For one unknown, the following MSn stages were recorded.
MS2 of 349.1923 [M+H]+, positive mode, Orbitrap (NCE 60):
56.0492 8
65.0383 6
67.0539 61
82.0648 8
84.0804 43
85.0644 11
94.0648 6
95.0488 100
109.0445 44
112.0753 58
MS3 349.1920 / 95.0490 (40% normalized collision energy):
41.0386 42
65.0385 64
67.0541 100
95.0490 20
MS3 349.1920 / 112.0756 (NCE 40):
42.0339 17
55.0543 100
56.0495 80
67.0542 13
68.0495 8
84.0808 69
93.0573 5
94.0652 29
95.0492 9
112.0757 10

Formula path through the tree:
C19H26FN2O3+, minus C13H19FN2O2 gives C6H7O+
C19H26FN2O3+, minus C13H16FNO2 gives C6H10NO+
{"formula": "C19H25FN2O3", "smiles": "O=C(NCc1ccc(F)cc1)C1CCN(C(=O)C2(O)CCCC2)CC1"}
